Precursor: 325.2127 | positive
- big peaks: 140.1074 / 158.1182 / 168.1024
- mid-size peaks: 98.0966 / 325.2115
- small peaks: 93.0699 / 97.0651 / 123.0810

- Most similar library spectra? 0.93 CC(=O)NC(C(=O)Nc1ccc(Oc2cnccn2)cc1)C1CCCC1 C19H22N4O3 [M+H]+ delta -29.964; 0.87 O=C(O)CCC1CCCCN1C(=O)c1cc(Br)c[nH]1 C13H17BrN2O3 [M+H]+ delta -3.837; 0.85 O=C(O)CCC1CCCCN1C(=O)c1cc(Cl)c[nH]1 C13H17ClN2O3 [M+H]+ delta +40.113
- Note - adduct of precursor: [M+H]+
- Monoisotopic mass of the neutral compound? 324.2049
- Formula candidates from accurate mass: C17H28N2O4 (+1.6 ppm), C15H30F2N2OS (+2.3 ppm), C17H28F4O (-6.8 ppm), C15H27F3N2O2 (+9.1 ppm); 23 CHNOPSFCl formulas within 10 ppm
- Empirical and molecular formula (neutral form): C17H28N2O4
- Proposed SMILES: CC(=O)NC1(C(=O)NC2CC(O)C23CCOCC3)CCCCC1
- Name: 1-acetamido-N-[(1R,3R)-3-hydroxy-7-oxaspiro[3.5]nonan-1-yl]cyclohexane-1-carboxamide
- Which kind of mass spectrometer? Bruker timsTOF Pro 2
- Collision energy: 20 eV
- CCS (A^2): 176.9
